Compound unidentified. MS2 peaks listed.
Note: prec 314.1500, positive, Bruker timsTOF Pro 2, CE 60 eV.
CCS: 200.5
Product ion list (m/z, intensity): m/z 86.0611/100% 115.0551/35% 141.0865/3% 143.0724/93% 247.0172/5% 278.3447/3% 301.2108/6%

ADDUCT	[M+H]+
PRECURSOR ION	C17H20N3O3+
FORMULA	C17H19N3O3
RDBE	10
GROUPS	amide; benzene ring; pyridine; morpholine
SMILES	c1cc(CNC(=O)C2COCCN2C(C)=O)cc2cccnc12
